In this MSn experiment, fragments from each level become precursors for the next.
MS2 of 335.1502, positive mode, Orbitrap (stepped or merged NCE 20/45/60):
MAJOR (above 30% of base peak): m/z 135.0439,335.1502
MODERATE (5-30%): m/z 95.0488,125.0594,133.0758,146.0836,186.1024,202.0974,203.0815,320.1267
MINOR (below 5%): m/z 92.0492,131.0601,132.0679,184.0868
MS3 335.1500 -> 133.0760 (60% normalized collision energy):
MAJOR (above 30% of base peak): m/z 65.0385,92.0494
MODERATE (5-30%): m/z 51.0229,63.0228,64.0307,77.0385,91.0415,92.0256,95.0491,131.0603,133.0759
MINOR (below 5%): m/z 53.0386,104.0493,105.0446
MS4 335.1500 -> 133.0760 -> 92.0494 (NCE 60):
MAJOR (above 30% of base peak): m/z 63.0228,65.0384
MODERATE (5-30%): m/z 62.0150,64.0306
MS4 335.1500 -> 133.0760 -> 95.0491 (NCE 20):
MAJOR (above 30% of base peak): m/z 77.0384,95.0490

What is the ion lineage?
C19H19N4O2+ -(C11H10N2O2)-> C8H9N2+ -(C2H3N)-> C6H6N+
1. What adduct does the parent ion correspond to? [M+H]+
2. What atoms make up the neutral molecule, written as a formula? C19H18N4O2
3. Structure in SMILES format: COc1ccc(-c2nc(CCn3c(C)nc4ccccc43)no2)cc1
